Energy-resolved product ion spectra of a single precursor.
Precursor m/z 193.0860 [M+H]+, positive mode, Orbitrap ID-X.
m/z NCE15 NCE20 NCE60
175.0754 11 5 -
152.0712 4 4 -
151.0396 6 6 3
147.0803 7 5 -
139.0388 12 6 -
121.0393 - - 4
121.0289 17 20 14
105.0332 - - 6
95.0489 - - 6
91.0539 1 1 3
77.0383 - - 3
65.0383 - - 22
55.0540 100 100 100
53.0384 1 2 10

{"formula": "C11H12O3", "name": "2-cyclobutoxybenzoic acid", "smiles": "C1(Oc2ccccc2C(=O)O)CCC1"}
